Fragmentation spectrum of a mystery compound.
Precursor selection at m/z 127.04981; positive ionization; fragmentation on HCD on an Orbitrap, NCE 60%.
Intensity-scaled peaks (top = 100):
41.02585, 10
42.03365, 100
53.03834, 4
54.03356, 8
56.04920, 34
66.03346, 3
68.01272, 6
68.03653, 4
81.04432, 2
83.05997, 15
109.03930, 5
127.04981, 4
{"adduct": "[M+H]+", "formula": "C5H6N2O2", "smiles": "Cc1[nH]ncc1C(=O)O"}
